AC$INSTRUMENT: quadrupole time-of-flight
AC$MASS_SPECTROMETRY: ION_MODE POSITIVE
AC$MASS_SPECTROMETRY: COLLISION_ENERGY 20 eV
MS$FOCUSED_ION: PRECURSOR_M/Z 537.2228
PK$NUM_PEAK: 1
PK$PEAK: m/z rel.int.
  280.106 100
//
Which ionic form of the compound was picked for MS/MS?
[2M+Na]+
Give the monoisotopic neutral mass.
257.1164
What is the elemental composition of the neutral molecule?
C14H15N3O2
Can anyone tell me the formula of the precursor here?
C28H30N6NaO4+
